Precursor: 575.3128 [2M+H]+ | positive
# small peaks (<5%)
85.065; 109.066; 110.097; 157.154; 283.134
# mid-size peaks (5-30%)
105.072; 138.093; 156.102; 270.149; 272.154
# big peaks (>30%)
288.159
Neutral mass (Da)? 287.1521
Give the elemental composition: C17H21NO3
Note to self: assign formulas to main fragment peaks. 270.149 C17H20NO2+; 156.102 C8H14NO2+; 138.093 C8H12NO+; 105.072 C8H9+; 85.065 C5H9O+
Structure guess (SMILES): c1cccc(CC(=O)N2CCC3(CC2)CC3C(=O)O)c1C
Instrument: Bruker timsTOF Pro 2
CE: 20/40/60 eV combined
CCS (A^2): 236.9
